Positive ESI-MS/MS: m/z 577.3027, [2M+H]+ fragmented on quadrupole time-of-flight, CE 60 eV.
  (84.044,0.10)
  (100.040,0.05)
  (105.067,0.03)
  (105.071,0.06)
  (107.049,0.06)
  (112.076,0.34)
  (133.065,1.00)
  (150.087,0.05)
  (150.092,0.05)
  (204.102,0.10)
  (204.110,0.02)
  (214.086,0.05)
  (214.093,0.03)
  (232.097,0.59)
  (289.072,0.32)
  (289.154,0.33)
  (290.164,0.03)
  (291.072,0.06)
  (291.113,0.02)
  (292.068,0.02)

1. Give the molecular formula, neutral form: C16H20N2O3
2. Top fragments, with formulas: 232.097 C13H14NO3+; 133.065 C9H9O+; 112.076 C6H10NO+
3. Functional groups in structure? amide, lactam, benzene ring
4. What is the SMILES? CCN1CC(C(=O)NC2COc3ccccc3C2)CC1=O
